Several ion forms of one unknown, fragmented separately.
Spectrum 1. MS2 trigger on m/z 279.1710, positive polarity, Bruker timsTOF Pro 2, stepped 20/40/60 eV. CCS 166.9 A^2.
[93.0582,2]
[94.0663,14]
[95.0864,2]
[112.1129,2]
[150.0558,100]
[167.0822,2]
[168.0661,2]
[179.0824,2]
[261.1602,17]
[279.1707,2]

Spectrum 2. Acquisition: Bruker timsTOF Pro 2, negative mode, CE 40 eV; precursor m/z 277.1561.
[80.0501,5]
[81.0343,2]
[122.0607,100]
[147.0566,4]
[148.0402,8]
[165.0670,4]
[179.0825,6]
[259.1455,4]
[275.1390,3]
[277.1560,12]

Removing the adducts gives 278.1637 from 279.1710 as [M+H]+, 278.1634 from 277.1561 as [M-H]-.
Question: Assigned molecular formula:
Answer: C15H22N2O3
Question: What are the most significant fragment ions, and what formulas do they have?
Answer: from the [M-H]- precursor, 259.1455 C15H19N2O2-; 179.0825 C9H11N2O2-; 148.0402 C8H6NO2-; 122.0607 C7H8NO-; 80.0501 C5H6N-
Question: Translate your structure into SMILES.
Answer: Cc1cc(C)c(C(=O)NCC(O)C2CCCC2)c(=O)[nH]1
Question: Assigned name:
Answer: N-(2-cyclopentyl-2-hydroxyethyl)-4,6-dimethyl-2-oxo-1,2-dihydropyridine-3-carboxamide
